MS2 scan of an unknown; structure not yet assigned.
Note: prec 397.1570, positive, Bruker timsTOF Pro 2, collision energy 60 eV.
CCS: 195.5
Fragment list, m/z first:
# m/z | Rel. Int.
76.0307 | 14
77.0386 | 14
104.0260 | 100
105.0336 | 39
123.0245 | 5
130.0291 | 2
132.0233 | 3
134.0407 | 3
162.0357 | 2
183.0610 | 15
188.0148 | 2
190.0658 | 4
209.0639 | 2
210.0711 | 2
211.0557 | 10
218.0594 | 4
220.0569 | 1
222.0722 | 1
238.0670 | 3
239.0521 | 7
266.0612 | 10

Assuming [M+H]+, subtracting the adduct gives 397.1570 - 1.0073 = 396.1497 Da for the neutral.
Neutral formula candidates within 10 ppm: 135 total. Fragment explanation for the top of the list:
C16H25N6O2PS 0.0 ppm, 98%
C23H17FN6 -0.4 ppm, 97%
C15H21FN8O2S +1.3 ppm, 97%
C14H20N8O6 -2.2 ppm, 96%
C22H21FN2O4 +3.0 ppm, 100%
The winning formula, C22H21FN2O4, shows a +3.0 ppm deviation and RDBE 13.
Product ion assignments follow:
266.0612 C16H9FNO2+, loss of C6H13NO2
238.0670 C15H9FNO+, loss of C7H13NO3
218.0594 C15H8NO+, loss of C7H14FNO3
105.0336 C7H5O+, loss of C15H17FN2O3; benzoyl
104.0260 C7H4O+, loss of C15H18FN2O3
77.0386 C6H5+, loss of C16H17FN2O4; phenyl
76.0307 C6H4+, loss of C16H18FN2O4
Which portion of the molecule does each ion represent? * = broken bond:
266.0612 *C(=O)c1ccccc1-c1ncc(-c2ccc(F)cc2)o1
238.0670 *c1ccccc1-c1ncc(-c2ccc(F)cc2)o1
218.0594 *c1ccc(-c2cnc(-c3ccccc3*)o2)cc1
105.0336 *C(=O)c1ccccc1*
Solution: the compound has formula C22H21FN2O4 and SMILES CCN(CC)C(=O)COC(=O)c1ccccc1-c1ncc(-c2ccc(F)cc2)o1.
